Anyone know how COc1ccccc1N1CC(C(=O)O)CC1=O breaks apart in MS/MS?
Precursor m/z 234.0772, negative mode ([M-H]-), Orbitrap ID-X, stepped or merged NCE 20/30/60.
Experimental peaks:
Mass: 55.0185, 67.0185, 99.0083, 107.0372, 122.0607, 134.0242, 158.0605, 175.0633, 190.0867, 204.0659, 234.0764
INTENSITY: 5, 4, 92, 34, 3, 18, 10, 2, 100, 11, 58
